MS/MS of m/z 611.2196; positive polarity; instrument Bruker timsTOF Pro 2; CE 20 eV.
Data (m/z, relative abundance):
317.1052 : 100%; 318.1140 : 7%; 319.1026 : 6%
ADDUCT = [2M+Na]+
NEUTRAL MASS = 294.1150
FORMULA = C13H18N4O2S
